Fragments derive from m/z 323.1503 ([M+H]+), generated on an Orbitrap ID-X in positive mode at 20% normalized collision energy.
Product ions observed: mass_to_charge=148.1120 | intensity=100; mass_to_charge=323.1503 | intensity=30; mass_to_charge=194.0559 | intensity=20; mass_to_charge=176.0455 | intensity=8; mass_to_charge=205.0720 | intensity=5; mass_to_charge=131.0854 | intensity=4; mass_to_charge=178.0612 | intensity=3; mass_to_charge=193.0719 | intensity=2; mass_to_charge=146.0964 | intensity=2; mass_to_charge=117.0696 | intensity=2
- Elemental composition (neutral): C18H18N4O2
- Product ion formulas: 205.0720 C9H9N4O2+, 176.0455 C8H6N3O2+, 148.1120 C10H14N+
- Structural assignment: c1c(C)nn2cc(C(=O)N3CCC(c4ccccc4)C3)c(=O)[nH]c12
- Structure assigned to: 2-methyl-6-(3-phenylpyrrolidine-1-carbonyl)-4H,5H-pyrazolo[1,5-a]pyrimidin-5-one
